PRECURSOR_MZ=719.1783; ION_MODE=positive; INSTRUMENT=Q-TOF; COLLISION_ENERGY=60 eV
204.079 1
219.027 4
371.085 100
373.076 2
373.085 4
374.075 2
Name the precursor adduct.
[2M+Na]+
What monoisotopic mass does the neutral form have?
348.0944
What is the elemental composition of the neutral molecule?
C17H17FN2O3S
SMILES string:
Cc1sc(C(=O)N2CCOC(C(N)=O)C2)cc1-c1ccc(F)cc1
